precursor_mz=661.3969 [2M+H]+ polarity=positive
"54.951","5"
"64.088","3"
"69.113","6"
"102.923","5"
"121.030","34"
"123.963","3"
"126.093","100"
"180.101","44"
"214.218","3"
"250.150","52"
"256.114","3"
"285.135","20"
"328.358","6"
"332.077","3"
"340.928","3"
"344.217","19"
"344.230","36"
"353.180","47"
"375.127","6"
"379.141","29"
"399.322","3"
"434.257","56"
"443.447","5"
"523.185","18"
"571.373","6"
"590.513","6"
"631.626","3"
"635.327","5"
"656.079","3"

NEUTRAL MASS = 330.1943
FORMULA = C19H26N2O3
SMILES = CCOC1CC(NC(=O)NC2Cc3ccccc3C2)C12CCCO2
INSTRUMENT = Bruker timsTOF Pro 2
COLLISION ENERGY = 60 eV
CCS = 261.2
